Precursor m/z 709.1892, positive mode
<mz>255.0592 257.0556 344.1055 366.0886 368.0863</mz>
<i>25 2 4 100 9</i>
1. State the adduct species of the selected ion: [2M+Na]+
2. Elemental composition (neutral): C17H17N3O3S
3. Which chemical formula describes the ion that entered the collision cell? C34H34N6NaO6S2+
4. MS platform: Bruker timsTOF Pro 2
5. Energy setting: 20/40/60 eV combined
6. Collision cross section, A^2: 263.2
